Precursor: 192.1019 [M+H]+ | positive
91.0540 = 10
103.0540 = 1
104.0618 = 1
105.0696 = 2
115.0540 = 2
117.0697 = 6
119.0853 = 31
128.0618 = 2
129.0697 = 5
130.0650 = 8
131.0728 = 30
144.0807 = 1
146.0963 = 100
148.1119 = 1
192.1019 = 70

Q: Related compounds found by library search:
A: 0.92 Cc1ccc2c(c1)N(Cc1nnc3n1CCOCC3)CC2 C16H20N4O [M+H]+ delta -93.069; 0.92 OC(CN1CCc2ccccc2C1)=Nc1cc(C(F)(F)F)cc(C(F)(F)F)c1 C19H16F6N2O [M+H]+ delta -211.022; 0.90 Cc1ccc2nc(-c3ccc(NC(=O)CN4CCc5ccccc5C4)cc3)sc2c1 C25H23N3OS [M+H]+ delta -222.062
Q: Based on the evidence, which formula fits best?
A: C11H13NO2
Q: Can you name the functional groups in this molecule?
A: carboxylic acid; secondary amine; benzene ring
Q: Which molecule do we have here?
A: 5-methyl-1,2,3,4-tetrahydroisoquinoline-1-carboxylic acid
Q: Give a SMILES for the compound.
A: Cc1cccc2c1CCNC2C(=O)O
Q: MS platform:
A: Orbitrap ID-X
Q: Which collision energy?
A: stepped or merged NCE 15/20/30/60
